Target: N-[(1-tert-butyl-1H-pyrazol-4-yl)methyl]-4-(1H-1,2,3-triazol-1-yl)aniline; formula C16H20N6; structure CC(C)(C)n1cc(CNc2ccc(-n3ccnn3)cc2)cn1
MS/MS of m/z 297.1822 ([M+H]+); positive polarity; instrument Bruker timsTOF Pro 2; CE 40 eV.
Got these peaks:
81.0455 / 0.34; 106.0655 / 0.09; 107.0619 / 0.05; 117.0572 / 0.07; 131.0610 / 0.05; 132.0689 / 0.08; 133.0636 / 0.07; 133.0762 / 0.17; 145.0768 / 0.08; 160.0747 / 0.98; 241.1203 / 1.00; 297.1834 / 0.07
CCS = 188.1
